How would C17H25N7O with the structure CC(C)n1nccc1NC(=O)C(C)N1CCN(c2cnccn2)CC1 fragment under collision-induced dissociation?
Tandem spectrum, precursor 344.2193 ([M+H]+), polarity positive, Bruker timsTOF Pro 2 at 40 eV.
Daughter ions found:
strong (>30%): 191.130 [C10H15N4+] 148.087 [C8H10N3+] 122.072 [C6H8N3+]
medium (5-30%): 162.090 84.056 [C3H6N3+] 126.103 [C6H12N3+] 96.081 [C6H10N+]
weak (<5%): 110.072 [C5H8N3+]
Ion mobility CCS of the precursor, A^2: 190.2
